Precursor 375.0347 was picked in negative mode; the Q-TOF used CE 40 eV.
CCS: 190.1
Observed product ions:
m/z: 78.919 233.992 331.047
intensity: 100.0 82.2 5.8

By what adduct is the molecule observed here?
[M-H]-
Mass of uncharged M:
376.0423
What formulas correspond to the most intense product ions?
331.047 C16H16BrN2O-; 233.992 C11H9BrN-; 78.919 Br-
Any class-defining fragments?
78.919 = bromide
What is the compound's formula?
C17H17BrN2O3
Sum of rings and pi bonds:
10
Groups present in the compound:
carboxylic acid; amide; benzene ring; pyrrolidine; aryl bromide
Report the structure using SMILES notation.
Cn1c(C(=O)N2CCC(C(=O)O)C2)ccc1-c1ccccc1Br
